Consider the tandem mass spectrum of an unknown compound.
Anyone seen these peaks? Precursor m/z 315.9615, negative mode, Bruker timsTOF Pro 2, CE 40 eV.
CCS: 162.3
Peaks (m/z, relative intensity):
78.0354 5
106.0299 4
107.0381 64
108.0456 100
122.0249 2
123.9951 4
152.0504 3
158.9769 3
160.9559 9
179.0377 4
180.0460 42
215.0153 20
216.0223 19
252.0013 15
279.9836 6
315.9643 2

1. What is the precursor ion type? [M-H]-
2. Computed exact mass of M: 316.9680
3. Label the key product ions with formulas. 279.9836 C12H7ClNO3S-, 108.0456 C6H6NO-, 107.0381 C6H5NO-, 106.0299 C6H4NO-, 78.0354 C5H4N-
4. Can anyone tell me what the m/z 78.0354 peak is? C5H4N-
5. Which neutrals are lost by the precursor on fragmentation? ClH (hydrogen chloride) to 279.9836
6. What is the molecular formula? C12H9Cl2NO3S
7. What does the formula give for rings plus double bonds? 8
8. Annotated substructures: phenol, aniline nitrogen, sulfonamide, benzene ring, aryl chloride
9. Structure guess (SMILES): O=S(=O)(Nc1cccc(O)c1)c1cc(Cl)ccc1Cl
